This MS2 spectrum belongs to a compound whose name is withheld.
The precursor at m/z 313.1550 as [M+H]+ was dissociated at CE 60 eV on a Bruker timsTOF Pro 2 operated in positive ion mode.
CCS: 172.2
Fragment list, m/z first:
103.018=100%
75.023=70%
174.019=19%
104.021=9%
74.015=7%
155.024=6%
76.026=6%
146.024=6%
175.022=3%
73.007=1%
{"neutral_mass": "312.1474", "precursor_ion": "C18H21N2O3+", "fragments": "174.019 C9H4NO3+, 155.024 C9H3N2O+, 103.018 C7H3O+, 75.023 C6H3+, 74.015 C6H2+", "formula": "C18H20N2O3", "rdbe": "10", "groups": "amide, imide, benzene ring", "smiles": "O=C1NC(=O)c2c1cccc2C(=O)N(C1CCCCC1)C1CC1"}
